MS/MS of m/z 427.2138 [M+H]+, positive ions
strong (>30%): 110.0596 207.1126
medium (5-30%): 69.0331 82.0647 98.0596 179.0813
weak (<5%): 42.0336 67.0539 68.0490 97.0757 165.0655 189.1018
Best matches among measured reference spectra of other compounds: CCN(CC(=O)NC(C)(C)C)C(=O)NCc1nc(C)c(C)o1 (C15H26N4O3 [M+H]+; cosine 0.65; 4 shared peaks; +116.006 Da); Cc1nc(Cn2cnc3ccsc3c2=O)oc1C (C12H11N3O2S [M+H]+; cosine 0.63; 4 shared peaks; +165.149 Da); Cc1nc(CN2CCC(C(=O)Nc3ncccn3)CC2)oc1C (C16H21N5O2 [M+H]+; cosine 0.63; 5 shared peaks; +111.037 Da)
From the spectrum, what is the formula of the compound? C23H27FN4O3
SMILES: Cc1nc2n(c(=O)c1CCN1CCC(c3noc4cc(F)ccc34)CC1)CCCC2O
Which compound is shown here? Paliperidone
Instrument: Orbitrap ID-X
Which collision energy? NCE 60
